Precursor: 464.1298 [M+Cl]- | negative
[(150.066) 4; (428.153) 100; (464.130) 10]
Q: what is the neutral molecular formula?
C24H20FN5O2
Assign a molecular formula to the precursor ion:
C24H20ClFN5O2-
Main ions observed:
428.153 C24H19FN5O2-
Double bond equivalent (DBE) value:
17
Structural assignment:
C(=O)(Cc1cn(-c2ccccc2)nc1-c1ccc(F)cc1)NCC(=O)Nc1cccnc1
Instrument:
Orbitrap ID-X
Which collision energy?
NCE 15
